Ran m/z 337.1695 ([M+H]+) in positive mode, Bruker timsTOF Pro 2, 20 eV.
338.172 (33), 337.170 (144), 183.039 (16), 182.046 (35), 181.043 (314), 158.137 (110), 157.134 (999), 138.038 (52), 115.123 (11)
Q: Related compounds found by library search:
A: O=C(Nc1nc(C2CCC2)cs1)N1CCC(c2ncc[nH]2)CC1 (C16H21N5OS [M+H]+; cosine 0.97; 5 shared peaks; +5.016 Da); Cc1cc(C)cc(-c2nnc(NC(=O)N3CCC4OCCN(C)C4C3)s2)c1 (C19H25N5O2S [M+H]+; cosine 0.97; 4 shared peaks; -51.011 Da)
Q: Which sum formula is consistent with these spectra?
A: C16H24N4O2S
Q: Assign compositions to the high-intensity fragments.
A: 181.043 C8H9N2OS+; 157.134 C8H17N2O+; 138.038 C7H8NS+
Q: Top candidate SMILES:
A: C(C1CCN(C(C)=O)C1)N(C)C(=O)NCc1nc(C2CC2)cs1
